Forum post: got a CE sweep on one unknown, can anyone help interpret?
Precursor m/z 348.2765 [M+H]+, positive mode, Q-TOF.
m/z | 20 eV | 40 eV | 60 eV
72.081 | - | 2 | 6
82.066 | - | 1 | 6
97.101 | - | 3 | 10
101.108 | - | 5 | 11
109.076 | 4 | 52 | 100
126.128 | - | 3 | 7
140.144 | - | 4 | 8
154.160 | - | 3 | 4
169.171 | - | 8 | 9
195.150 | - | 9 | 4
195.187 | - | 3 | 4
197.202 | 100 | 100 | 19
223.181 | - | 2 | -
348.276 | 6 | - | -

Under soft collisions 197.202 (C12H25N2+) leads; under hard collisions 109.076 (C6H9N2+) leads.
1. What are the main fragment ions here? 197.202 C12H25N2+, 109.076 C6H9N2+, 101.108 C5H13N2+
2. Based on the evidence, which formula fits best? C19H33N5O
3. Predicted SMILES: CC(NC(=O)N1CCCN(CC2CCCCC2)CC1)c1ccn(C)n1
